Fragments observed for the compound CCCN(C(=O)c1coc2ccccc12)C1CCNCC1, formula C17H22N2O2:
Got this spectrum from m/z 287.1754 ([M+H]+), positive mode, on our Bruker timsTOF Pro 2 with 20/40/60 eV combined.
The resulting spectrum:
ms2 = [(84.081, 100), (89.039, 23), (117.034, 4), (145.029, 86), (204.102, 29), (287.176, 44)]
